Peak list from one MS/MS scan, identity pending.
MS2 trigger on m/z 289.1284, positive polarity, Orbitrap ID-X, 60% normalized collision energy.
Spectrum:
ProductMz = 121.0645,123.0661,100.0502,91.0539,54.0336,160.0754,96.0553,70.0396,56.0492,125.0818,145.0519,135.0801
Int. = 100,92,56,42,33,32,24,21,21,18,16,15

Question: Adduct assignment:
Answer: [M+H]+
Question: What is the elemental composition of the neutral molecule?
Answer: C14H16N4O3
Question: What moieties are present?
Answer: amide; alcohol; methoxy; benzene ring
Question: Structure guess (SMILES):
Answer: COc1cccc(C(O)C(=O)N2CCn3cnnc3C2)c1
